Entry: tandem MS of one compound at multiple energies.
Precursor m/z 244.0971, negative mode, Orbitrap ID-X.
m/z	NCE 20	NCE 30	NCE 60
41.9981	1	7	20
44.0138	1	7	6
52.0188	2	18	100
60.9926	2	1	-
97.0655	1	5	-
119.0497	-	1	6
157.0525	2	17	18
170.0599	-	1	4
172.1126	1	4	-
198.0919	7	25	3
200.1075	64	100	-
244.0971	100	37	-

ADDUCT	[M-H]-
FRAGMENTS	200.1075 C13H14NO-, 198.0919 C13H12NO-, 157.0525 C10H7NO-, 41.9981 CNO-
FORMULA	C14H15NO3
SMILES	c1ccc(C(=O)N2C3CCC(C3)C2C(=O)O)cc1
